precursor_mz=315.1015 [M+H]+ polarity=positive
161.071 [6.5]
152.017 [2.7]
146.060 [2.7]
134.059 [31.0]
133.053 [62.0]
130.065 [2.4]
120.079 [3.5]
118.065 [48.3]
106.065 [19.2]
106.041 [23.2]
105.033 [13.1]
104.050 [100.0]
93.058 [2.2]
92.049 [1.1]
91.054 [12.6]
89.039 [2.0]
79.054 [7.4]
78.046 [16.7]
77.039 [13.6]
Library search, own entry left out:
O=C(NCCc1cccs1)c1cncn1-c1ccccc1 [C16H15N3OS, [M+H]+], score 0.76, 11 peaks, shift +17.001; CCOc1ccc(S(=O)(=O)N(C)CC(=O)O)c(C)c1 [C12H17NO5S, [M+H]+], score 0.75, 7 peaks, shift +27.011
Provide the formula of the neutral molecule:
C13H18N2O5S
Precursor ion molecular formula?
C13H19N2O5S+
Anything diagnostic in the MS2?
105.033 = benzoyl; 77.039 = phenyl
Double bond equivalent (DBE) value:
6
Can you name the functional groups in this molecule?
ester, amide, methoxy, aniline nitrogen, sulfonamide, benzene ring
Known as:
methyl (2S)-2-[(2-methanesulfonamido-5-methylphenyl)formamido]propanoate
Give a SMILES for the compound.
COC(=O)C(C)NC(=O)c1cc(C)ccc1NS(C)(=O)=O
Which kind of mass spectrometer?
Bruker timsTOF Pro 2
Energy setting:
60 eV
CCS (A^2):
169.6
